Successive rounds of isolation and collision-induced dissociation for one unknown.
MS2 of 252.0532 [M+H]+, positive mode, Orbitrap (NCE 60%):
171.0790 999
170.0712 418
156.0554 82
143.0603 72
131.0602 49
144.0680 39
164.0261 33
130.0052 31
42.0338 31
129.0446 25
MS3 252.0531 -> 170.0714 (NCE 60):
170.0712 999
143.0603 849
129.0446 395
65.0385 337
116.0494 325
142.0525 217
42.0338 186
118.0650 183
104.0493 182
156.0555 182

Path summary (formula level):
C11H11ClN3O2+ -(CH3ClO2)-> C10H8N3+
Composition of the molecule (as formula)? C11H10ClN3O2
Enter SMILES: Cc1cc(C)n(-c2ccc(Cl)c(C(=O)O)n2)n1
